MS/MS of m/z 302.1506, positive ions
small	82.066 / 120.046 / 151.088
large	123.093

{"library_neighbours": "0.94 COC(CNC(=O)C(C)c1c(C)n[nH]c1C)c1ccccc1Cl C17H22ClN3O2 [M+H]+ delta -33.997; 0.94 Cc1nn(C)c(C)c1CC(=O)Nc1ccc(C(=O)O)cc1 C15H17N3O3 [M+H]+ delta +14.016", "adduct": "[M+H]+", "neutral_mass": "301.1426", "candidate_formulas": "C16H19N3O3 (+2.3 ppm), C11H19F4N3O2 (+6.6 ppm), C16H19F4N (-6.8 ppm); 30 CHNOPSFCl formulas within 10 ppm", "formula": "C16H19N3O3", "fragments": "123.093 C7H11N2+", "smiles": "COC(=O)c1ccccc1NC(=O)Cc1c(C)nn(C)c1C", "name": "methyl 2-[2-(1,3,5-trimethyl-1H-pyrazol-4-yl)acetamido]benzoate", "instrument": "Bruker timsTOF Pro 2", "collision_energy": "40 eV", "ccs": "176.6"}
